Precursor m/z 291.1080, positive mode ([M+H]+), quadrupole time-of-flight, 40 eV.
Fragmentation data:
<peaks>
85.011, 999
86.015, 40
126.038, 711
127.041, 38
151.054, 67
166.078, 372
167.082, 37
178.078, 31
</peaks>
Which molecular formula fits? C14H15FN4S. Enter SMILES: n1c(C)sc(C)c1CNc1nc2cccc(F)c2n1C.
